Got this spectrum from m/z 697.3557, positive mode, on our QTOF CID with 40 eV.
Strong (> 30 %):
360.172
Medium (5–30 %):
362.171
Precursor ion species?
[2M+Na]+
Predicted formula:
C17H27N3O2S
Can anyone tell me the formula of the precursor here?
C34H54N6NaO4S2+
What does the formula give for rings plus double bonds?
6
